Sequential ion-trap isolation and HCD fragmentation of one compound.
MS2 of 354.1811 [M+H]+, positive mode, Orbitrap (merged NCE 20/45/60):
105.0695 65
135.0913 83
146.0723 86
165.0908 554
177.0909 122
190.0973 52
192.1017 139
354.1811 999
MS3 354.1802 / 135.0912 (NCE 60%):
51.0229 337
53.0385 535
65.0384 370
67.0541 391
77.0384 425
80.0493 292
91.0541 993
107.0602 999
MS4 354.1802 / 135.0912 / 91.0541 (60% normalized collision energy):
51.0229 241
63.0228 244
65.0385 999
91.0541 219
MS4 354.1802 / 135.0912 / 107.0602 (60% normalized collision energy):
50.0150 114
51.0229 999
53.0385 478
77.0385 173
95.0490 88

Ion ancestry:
C20H24N3O3+, minus C12H13NO3 gives C8H11N2+, minus CH4N2 gives C7H7+
C20H24N3O3+, minus C12H13NO3 gives C8H11N2+, minus C2H4 gives C6H7N2+
Which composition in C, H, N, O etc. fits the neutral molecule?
C20H23N3O3
Canonical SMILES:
COc1cc2c(cc1OC)CN(C(=O)c1cc3c(nn1)CCCC3)CC2
